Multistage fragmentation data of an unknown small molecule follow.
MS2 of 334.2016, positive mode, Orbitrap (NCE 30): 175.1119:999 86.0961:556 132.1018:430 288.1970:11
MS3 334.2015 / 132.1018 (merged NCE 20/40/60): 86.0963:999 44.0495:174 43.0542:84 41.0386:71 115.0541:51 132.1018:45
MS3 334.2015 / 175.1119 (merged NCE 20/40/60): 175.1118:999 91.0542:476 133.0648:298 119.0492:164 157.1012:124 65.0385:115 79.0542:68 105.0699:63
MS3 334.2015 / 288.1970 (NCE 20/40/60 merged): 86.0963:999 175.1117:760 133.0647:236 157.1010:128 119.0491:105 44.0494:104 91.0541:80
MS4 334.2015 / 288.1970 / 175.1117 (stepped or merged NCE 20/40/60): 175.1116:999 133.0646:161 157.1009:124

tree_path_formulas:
C19H28NO4+, minus C13H14O2 gives C6H14NO2+
C19H28NO4+, minus C7H13NO3 gives C12H15O+
C19H28NO4+, minus CH2O2 gives C18H26NO2+, minus C6H11NO gives C12H15O+
How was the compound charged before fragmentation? [M+H]+. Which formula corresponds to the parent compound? C19H27NO4. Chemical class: Organic acids and derivatives / Carboxylic acids and derivatives. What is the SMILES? c1c(CC(=O)NC(CC(C)C)C(=O)O)ccc2c1CCC(C)(C)O2.
